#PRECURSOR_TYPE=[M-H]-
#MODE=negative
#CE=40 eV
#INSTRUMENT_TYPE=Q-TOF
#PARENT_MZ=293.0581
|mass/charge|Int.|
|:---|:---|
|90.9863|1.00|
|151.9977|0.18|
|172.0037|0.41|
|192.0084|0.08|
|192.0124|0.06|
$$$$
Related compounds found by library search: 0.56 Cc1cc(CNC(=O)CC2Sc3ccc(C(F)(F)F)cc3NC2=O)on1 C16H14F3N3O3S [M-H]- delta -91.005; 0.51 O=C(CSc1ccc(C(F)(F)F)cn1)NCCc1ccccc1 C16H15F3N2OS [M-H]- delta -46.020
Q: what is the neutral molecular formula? C11H13F3N2O2S
Which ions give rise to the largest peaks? 192.0084 C7H5F3NS-; 172.0037 C7H4F2NS-; 151.9977 C7H3FNS-
Please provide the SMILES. CC(CO)NC(=O)CSc1ccc(C(F)(F)F)cn1
Q: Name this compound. N-(1-hydroxypropan-2-yl)-2-{[5-(trifluoromethyl)pyridin-2-yl]sulfanyl}acetamide
